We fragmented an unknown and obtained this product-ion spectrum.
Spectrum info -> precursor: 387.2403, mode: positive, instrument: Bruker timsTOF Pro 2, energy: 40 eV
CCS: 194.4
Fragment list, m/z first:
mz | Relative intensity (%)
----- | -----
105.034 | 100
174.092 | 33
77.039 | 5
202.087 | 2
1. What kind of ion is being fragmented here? [M+H]+
2. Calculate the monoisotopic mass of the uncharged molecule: 386.2318
3. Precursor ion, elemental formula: C21H31N4O3+
4. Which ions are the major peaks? 174.092 C11H12NO+, 105.034 C7H5O+, 77.039 C6H5+
5. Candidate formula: C21H30N4O3
6. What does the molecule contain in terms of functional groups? amide; tertiary amine; benzene ring; piperazine; pyrrolidine
7. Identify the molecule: 2-[4-(1-benzoylpyrrolidine-2-carbonyl)piperazin-1-yl]-N-(propan-2-yl)acetamide
8. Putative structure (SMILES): CC(C)NC(=O)CN1CCN(C(=O)C2CCCN2C(=O)c2ccccc2)CC1
